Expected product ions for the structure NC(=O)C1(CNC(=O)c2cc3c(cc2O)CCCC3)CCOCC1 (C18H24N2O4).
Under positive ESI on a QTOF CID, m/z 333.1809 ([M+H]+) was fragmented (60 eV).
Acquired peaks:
dominant: 175.076 [C11H11O2+]
intermediate: 91.055 [C7H7+] / 119.087 [C9H11+] / 132.058 [C9H8O+] / 107.050 [C7H7O+]
minor: 117.071 [C9H9+] / 147.081 [C10H11O+] / 213.066 [C12H9N2O2+] / 128.063 [C10H8+]
CCS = 181.9
